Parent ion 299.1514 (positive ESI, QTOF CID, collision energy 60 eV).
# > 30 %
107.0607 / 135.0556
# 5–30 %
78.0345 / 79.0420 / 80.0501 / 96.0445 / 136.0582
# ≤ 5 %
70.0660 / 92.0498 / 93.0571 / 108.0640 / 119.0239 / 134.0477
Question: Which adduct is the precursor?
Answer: [M+H]+
Question: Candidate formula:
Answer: C16H18N4O2
Question: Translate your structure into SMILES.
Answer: Cc1ccncc1NC(=O)N1CCC(Oc2cccnc2)C1
